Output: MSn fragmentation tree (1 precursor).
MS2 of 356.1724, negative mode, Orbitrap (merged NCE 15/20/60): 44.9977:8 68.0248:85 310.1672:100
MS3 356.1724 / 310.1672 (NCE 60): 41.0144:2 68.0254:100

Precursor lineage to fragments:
C18H22N5O3-, minus CH2O2 gives C17H20N5O-
Q: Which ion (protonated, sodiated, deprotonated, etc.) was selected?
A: [M+HCOO]-
Q: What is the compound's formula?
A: C17H21N5O
Q: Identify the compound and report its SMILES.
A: CC(C)C(Cn1ccnn1)NC(=O)Cn1ccc2ccccc21
